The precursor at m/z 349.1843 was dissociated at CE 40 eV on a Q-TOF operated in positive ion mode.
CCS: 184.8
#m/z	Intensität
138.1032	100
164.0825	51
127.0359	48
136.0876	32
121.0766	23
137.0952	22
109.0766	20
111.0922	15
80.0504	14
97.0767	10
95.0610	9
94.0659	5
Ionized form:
[M+H]+
Composition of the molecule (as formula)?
C18H22F2N4O
What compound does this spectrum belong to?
1-[1-(2,4-difluorophenyl)-2-methylpropyl]-3-[(2,6-dimethylpyrimidin-4-yl)methyl]urea
Identify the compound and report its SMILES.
Cc1cc(CNC(=O)NC(c2ccc(F)cc2F)C(C)C)nc(C)n1
